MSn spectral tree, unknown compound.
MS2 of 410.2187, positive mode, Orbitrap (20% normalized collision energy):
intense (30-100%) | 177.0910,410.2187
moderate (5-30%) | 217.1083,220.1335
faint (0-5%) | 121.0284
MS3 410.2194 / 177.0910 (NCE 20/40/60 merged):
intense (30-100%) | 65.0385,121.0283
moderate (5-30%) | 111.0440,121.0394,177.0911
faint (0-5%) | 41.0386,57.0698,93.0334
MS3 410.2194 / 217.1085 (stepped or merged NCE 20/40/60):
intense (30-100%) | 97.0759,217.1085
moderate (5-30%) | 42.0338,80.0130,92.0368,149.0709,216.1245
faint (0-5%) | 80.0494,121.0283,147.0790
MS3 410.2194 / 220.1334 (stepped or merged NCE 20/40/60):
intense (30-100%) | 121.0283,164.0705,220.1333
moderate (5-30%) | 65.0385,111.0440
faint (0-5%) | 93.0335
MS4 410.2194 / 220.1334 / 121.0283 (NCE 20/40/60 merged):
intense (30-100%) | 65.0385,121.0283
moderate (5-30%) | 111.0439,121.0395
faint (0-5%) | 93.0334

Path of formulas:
C22H28N5O3+, minus C11H15N5O gives C11H13O2+
C22H28N5O3+, minus C11H15NO2 gives C11H13N4O+
C22H28N5O3+, minus C9H10N4O gives C13H18NO2+, minus C6H13N gives C7H5O2+
{"adduct": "[M+H]+", "formula": "C22H27N5O3", "smiles": "CCCCOc1ccc(C(=O)NCCn2nc(-n3nc(C)cc3C)ccc2=O)cc1"}
